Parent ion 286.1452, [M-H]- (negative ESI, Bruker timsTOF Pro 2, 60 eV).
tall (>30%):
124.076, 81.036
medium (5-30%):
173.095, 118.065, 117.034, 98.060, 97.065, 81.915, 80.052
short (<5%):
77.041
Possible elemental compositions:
C17H21NO3 (+1.2 ppm), C7H19F2N7O3 (+2.6 ppm), C12H21F4NO2 (+5.7 ppm), C15H18FN5 (-7.5 ppm); 16 CHNOPSFCl formulas within 10 ppm
Write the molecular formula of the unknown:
C17H21NO3
Deduced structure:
O=C(O)c1ccccc1C1CCN(C(=O)CC2CC2)CC1
